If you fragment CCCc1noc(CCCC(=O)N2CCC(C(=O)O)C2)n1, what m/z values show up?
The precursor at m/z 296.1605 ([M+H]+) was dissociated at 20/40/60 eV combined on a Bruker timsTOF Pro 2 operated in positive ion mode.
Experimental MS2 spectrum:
ABUNDANT: m/z 296.161, 181.098, 139.051, 116.072
LESS ABUNDANT: m/z 212.093, 184.098, 111.056, 98.061, 96.045, 86.061, 85.077
LOW ABUNDANCE: m/z 139.087
